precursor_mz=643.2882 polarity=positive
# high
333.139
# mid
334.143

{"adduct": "[2M+Na]+", "neutral_mass": "310.1493", "formula": "C16H20F2N2O2", "precursor_ion": "C32H40F4N4NaO4+", "instrument": "Bruker timsTOF Pro 2", "collision_energy": "60 eV", "ccs": "255.7"}
